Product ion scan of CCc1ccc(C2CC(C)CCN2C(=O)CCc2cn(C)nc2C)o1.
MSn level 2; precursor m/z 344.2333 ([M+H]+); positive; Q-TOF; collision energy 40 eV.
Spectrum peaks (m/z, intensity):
strong (>30%): 98.097 [C6H12N+] 109.076 [C6H9N2+]
medium (5-30%): 81.070 [C6H9+] 109.065 [C7H9O+] 151.087 [C8H11N2O+] 177.128 [C12H17O+] 194.154 [C12H20NO+]
weak (<5%): 93.070 [C7H9+] 97.065 [C6H9O+] 97.076 [C5H9N2+] 105.070 [C8H9+] 119.086 [C9H11+] 123.089 131.085 [C10H11+] 138.128 [C9H16N+] 159.117 [C12H15+] 176.144 [C12H18N+]
CCS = 188.9
